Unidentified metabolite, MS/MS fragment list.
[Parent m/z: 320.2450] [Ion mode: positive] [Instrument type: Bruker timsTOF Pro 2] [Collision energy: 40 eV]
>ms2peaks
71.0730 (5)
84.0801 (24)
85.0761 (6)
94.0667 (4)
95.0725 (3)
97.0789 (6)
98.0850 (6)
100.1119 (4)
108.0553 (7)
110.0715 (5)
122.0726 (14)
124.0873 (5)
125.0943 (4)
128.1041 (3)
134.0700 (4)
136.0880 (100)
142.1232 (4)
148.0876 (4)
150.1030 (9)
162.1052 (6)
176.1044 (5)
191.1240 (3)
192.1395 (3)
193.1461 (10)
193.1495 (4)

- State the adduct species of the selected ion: [M+H]+
- Identify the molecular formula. C17H29N5O
- Resolved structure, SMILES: C1CN(c2ncc(CN3CC(C)OCC3(C)C)cn2)CCN1C
